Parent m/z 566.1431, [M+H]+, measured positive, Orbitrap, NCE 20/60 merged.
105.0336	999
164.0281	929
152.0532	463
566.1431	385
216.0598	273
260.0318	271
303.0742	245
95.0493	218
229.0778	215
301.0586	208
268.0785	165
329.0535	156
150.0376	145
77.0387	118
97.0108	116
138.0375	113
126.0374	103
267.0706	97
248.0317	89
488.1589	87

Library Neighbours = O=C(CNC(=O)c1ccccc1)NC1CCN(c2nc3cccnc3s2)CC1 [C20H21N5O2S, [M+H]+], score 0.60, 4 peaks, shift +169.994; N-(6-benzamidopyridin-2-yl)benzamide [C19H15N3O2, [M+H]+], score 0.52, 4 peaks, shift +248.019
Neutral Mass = 565.1355
Formula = C29H23N7O2S2
Precursor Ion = C29H24N7O2S2+
Fragments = 303.0742 C14H15N4S2+; 216.0598 C11H10N3S+; 164.0281 C7H6N3S+; 152.0532 C8H10NS+; 105.0336 C7H5O+
Smiles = O=C(c1ccccc1)c1ccc2nc(NC(=O)c3csc(C4CCN(c5ncnc6ccsc56)CC4)n3)[nH]c2c1
